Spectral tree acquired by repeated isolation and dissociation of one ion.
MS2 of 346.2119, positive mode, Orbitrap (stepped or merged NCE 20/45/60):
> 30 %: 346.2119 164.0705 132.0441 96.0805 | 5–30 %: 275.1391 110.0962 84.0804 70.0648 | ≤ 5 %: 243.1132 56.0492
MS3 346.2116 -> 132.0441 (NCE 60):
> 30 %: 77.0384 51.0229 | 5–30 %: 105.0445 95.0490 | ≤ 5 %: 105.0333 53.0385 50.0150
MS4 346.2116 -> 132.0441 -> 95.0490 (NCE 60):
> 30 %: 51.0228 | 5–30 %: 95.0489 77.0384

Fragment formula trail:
C19H28N3O3+ -(C11H22N2O2)-> C8H6NO+
- Ion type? [M+H]+
- Formula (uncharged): C19H27N3O3
- Assigned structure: COC(=O)c1ccccc1NC(=O)CN1CCC(N2CCCC2)CC1
